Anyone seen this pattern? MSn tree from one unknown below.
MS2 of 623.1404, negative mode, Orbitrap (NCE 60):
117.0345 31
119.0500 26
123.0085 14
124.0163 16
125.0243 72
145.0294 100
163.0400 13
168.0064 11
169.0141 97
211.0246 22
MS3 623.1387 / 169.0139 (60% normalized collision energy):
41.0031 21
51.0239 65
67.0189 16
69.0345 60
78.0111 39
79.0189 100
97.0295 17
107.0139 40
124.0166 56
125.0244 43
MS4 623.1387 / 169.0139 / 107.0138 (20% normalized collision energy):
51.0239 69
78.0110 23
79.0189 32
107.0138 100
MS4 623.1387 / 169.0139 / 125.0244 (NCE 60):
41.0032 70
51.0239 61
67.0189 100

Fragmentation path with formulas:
C31H27O14-, minus C24H22O9 gives C7H5O5-, minus CH2O3 gives C6H3O2-
C31H27O14-, minus C24H22O9 gives C7H5O5-, minus CO2 gives C6H5O3-
{"adduct": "[M-H]-", "formula": "C31H28O14", "class": "Phenylpropanoids and polyketides > Tannins", "smiles": "O=C(C=Cc1ccc(O)cc1)OCC1OC(OC(=O)c2cc(O)c(O)c(O)c2)C(OC(=O)C=Cc2ccc(O)cc2)C(O)C1O"}
